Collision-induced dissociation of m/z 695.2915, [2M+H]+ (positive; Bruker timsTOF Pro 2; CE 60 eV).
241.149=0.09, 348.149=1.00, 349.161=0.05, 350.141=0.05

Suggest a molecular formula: C16H21N5O2S. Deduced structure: Cc1nc(-c2cccnc2)nc(N2CCN(S(C)(=O)=O)CC2)c1C.
